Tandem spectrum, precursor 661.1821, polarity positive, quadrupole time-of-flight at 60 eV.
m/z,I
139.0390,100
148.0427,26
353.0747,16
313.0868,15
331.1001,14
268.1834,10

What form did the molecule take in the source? [2M+H]+. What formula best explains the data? C13H18N2O6S. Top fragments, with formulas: 148.0427 C5H10NO2S+, 139.0390 C7H7O3+. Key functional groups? carboxylic acid, amide, sulfonamide, pyrrolidine, furan. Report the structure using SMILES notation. Cc1oc(CNC(=O)C2CCCN2S(C)(=O)=O)cc1C(=O)O.
